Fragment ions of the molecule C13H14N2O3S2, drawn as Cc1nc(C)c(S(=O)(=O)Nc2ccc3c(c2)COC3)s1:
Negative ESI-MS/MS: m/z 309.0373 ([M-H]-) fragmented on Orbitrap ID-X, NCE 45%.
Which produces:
High [> 30 %]:
106.0657 133.0527 134.0606
Mid [5–30 %]:
69.9877 70.9956 84.9986 105.0580 111.0144 112.0221 174.9760 175.9839 184.9621 204.9888 280.0345 281.0417 309.0367
